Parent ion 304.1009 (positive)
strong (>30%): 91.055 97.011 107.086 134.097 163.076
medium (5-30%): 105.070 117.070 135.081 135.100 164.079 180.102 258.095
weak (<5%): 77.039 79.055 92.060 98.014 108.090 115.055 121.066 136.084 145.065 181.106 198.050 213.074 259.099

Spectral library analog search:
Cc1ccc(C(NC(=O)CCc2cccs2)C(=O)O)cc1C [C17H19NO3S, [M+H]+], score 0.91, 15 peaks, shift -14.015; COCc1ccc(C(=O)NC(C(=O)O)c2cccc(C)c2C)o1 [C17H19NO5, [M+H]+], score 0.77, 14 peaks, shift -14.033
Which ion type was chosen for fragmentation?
[M+H]+
Molecular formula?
C16H17NO3S
Assigned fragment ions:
163.076 C10H11O2+, 134.097 C9H12N+, 107.086 C8H11+, 97.011 C5H5S+, 91.055 C7H7+
Signature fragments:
91.055 = benzyl/tropylium
RDBE:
9
Predicted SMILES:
Cc1cc(C)cc(C(NC(=O)Cc2ccsc2)C(=O)O)c1
Instrument:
Bruker timsTOF Pro 2
CE:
20/40/60 eV combined
Collision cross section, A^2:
246.3
